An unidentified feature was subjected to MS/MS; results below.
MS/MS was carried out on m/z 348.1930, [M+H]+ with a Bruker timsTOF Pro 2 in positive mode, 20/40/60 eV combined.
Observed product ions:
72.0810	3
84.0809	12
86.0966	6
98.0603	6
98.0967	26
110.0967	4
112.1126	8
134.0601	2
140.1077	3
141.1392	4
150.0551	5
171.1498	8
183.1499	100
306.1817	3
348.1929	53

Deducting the [M+H]+ adduct from the precursor gives 348.1930 - 1.0073 = 347.1857 Da.
Entry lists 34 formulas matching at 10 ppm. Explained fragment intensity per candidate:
C18H25N3O4 +3.5 ppm, 99%
C12H26N7O3P +6.5 ppm, 99%
C13H23F2N7O2 -6.9 ppm, 99%
C11H22FN9O3 +7.9 ppm, 100%
C14H27FN5O2P -8.4 ppm, 99%
Tied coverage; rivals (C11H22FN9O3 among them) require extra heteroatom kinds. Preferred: C18H25N3O4, +3.5 ppm, RDBE 8.
Annotated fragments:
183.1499 C10H19N2O+, loss of C8H7NO3
171.1498 C9H19N2O+, loss of C9H7NO3
150.0551 C8H8NO2+, loss of C10H18N2O2
141.1392 C8H17N2+, loss of C10H9NO4
140.1077 C8H14NO+, loss of C10H12N2O3
Structure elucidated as CC(C(=O)Nc1ccc2c(c1)OCO2)N1CCCCCNC(=O)CC1; its formula is C18H25N3O4.
